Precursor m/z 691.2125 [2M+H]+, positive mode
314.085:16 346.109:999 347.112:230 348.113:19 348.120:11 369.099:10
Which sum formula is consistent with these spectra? C18H16FNO5
Instrument: Bruker timsTOF Pro 2
Collision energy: 20 eV
Collision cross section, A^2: 258.1
